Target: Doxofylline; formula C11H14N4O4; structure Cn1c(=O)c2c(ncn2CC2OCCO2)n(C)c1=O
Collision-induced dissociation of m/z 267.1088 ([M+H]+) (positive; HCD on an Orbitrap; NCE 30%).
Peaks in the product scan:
43.0179|24 C2H3O+
87.0440|63 C4H7O2+
124.0505|5
181.0721|100 C7H9N4O2+
184.0719|3
223.0829|4 C9H11N4O3+
267.1090|28 C11H15N4O4+
